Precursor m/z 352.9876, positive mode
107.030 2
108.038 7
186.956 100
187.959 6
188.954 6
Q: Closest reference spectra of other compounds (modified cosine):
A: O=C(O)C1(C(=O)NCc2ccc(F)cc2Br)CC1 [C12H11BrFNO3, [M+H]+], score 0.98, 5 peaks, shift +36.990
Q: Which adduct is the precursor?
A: [M+H]+
Q: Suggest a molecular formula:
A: C13H10BrFN4S
Q: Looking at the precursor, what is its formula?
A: C13H11BrFN4S+
Q: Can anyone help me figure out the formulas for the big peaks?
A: 186.956 C7H5BrF+, 108.038 C7H5F+
Q: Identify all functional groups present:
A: thioether, benzene ring, pyrazole, pyrimidine, aryl fluoride, aryl bromide
Q: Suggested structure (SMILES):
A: Cn1ncc2c(SCc3ccc(F)c(Br)c3)ncnc21
Q: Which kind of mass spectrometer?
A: Bruker timsTOF Pro 2
Q: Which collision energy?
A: 40 eV
Q: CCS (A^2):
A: 167.4
